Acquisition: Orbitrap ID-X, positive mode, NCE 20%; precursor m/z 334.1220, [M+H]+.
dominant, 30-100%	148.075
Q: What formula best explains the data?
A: C16H19N3O3S
Q: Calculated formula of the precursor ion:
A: C16H20N3O3S+
Q: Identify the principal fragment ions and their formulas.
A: 148.075 C9H10NO+
Q: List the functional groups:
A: ester; amide; aniline nitrogen; benzene ring; thiazole
Q: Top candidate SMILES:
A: CCOC(=O)c1sc(NC(=O)c2ccc(N(C)C)cc2)nc1C
